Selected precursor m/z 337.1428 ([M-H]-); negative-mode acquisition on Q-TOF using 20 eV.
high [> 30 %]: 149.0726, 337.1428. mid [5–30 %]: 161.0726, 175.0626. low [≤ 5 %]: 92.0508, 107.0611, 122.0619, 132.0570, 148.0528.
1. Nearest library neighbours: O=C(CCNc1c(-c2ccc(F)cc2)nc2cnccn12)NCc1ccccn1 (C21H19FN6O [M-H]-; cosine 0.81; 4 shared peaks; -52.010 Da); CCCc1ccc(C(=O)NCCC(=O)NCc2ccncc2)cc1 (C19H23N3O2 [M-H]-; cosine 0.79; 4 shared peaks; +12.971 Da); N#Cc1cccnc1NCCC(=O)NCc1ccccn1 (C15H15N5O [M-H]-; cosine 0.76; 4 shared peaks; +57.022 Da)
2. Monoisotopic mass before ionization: 338.1491
3. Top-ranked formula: C17H18N6O2
4. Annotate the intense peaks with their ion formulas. 175.0626 C8H7N4O-, 161.0726 C9H9N2O-, 149.0726 C8H9N2O-
5. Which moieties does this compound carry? amide; pyridine
6. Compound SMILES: Cc1noc(-c2cccnc2NCCC(=O)NCc2ccncc2)n1
